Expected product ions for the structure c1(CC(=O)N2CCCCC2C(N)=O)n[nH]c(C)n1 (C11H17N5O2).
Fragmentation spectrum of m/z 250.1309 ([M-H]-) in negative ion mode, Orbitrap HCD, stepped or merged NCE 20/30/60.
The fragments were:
```text
232.120	100
122.036	95
250.131	30
96.056	25
82.041	20
120.044	11
112.051	10
41.998	9
```
